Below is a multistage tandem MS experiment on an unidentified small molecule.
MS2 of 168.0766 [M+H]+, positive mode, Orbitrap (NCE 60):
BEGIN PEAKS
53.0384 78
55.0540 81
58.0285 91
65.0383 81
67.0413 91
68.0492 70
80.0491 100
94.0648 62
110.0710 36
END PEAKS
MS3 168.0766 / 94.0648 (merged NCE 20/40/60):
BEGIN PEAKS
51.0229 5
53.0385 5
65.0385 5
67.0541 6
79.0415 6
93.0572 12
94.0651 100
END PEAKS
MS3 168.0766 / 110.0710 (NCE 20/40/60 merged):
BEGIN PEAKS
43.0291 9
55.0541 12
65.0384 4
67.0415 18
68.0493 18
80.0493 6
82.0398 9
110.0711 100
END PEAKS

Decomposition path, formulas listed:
C7H10N3O2+, minus C2H2O2 gives C5H8N3+
Formula	C7H9N3O2
Smiles	O=C(O)Cn1cc(C2CC2)nn1
